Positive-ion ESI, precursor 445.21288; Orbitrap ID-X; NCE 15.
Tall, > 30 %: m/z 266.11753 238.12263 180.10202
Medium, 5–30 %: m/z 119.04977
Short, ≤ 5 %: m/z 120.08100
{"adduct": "[M+H]+", "candidate_formulas": "C20H34ClN4O3P (-0.2 ppm), C18H30FN6O4P (+1.3 ppm), C28H24N6 (-1.4 ppm), C27H28N2O4 (+1.6 ppm), C17H27ClF2N10 (-4.7 ppm); 78 CHNOPSFCl formulas within 5 ppm", "formula": "C27H28N2O4", "fragments": "266.11753 C17H16NO2+, 238.12263 C16H16NO+, 180.10202 C10H14NO2+", "groups": "ester, amide, methoxy, benzene ring", "smiles": "C(c1ccccc1)C(NC(=O)C(Cc1ccccc1)NC(=O)c1ccc(C)cc1)C(=O)OC"}
